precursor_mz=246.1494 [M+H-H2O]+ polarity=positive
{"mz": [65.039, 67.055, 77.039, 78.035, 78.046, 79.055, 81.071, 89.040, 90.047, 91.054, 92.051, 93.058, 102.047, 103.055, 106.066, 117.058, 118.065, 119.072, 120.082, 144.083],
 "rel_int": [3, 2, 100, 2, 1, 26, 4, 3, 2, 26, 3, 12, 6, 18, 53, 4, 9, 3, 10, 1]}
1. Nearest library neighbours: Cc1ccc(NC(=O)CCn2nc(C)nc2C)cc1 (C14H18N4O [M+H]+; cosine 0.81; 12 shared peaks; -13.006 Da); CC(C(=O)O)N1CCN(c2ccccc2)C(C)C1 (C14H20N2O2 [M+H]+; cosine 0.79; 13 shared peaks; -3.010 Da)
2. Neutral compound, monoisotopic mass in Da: 263.1521
3. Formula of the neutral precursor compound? C15H21NO3
4. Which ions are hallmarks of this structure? 91.054 = benzyl/tropylium; 77.039 = phenyl
5. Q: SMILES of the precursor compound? C(C(=O)Nc1ccc(CCO)cc1)C1(O)CCCC1
6. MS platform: Bruker timsTOF Pro 2
7. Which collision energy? 60 eV
8. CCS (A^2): 162.8
